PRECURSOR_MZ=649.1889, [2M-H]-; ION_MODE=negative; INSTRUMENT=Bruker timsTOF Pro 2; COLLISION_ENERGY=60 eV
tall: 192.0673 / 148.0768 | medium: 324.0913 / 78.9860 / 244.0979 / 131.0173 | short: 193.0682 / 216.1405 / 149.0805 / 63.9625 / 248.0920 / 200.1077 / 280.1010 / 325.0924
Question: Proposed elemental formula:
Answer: C15H19NO5S
Question: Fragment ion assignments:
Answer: 324.0913 C15H18NO5S-; 192.0673 C10H10NO3-; 148.0768 C9H10NO-
Question: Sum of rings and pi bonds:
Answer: 7
Question: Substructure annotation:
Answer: carboxylic acid, amide, sulfone, benzene ring
Question: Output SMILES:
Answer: C(Cc1ccc(C(=O)O)cc1)C(=O)NC1(C)CCS(=O)(=O)C1
